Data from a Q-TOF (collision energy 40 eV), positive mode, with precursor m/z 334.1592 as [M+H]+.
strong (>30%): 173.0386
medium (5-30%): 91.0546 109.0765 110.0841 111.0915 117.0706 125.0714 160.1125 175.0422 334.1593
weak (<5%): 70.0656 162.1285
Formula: C17H23N3O2S. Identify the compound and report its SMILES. Cc1nn(C)c(C)c1S(=O)(=O)N1CCCC1Cc1ccccc1. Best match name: 4-[(2-benzylpyrrolidin-1-yl)sulfonyl]-1,3,5-trimethyl-1H-pyrazole.
